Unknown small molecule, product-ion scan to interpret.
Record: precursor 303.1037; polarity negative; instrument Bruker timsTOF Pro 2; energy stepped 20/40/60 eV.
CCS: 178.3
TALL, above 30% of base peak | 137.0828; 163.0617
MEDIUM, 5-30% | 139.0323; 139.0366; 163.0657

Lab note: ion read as [M-H]-, so M = 303.1037 + 1.0073 = 304.1110 Da.
48 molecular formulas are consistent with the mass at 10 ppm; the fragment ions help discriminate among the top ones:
C13H16N6OS +1.1 ppm, 100%
C10H14F2N6O3 +4.7 ppm, 100%
C12H20N2O5S +5.5 ppm, 100%
In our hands C13H16N6OS and C10H14F2N6O3 covered the product ions equally; we went with C13H16N6OS (+1.1 ppm, RDBE 9).
Sub-formulas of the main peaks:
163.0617 C7H7N4O-, loss of C6H8N2S
139.0323 C6H7N2S-, loss of C7H8N4O
137.0828 C6H9N4-, loss of C7H6N2OS
Proposed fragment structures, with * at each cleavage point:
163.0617 *C(=O)NCc1nc(C2CC2)n[nH]1
139.0323 *Nc1nc2c(s1)CCC2
137.0828 *NCc1nc(C2CC2)n[nH]1
It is 1-{4H,5H,6H-cyclopenta[d][1,3]thiazol-2-yl}-3-[(3-cyclopropyl-1H-1,2,4-triazol-5-yl)methyl]urea, C13H16N6OS; SMILES string c12sc(NC(=O)NCc3nc(C4CC4)n[nH]3)nc1CCC2.
